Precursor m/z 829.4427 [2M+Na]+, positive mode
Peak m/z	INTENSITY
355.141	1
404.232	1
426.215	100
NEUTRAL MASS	403.2260
FORMULA	C25H29N3O2
RDBE	13
SMILES	CC(CC(=O)NC(Cc1ccccc1)C(=O)N1CCCC1)c1c[nH]c2ccccc12
INSTRUMENT	Bruker timsTOF Pro 2
COLLISION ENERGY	stepped 20/40/60 eV
CCS	285.0
